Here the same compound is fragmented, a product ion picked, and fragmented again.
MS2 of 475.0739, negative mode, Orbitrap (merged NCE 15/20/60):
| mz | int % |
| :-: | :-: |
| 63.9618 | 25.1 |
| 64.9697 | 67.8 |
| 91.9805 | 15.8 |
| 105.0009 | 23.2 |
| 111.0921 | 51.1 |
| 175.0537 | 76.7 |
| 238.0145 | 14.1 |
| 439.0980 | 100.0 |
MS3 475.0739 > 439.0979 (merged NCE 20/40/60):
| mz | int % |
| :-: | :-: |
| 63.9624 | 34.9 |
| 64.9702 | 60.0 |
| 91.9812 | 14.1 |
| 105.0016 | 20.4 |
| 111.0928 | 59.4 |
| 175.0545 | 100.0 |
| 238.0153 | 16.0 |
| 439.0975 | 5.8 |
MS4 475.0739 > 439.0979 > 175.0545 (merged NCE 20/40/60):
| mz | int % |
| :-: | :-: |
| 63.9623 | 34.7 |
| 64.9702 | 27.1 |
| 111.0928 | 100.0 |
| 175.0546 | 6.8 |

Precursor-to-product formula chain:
C17H23ClF3N2O4S2- -(ClH)-> C17H22F3N2O4S2- -(C11H11F3O2S)-> C6H11N2O2S-
Which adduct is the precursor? [M+Cl]-
Anyone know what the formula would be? C17H23F3N2O4S2
Please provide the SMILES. O=S(=O)(Cc1ccc(C(F)(F)F)cc1)NCC1CCN(S(=O)(=O)C2CC2)CC1
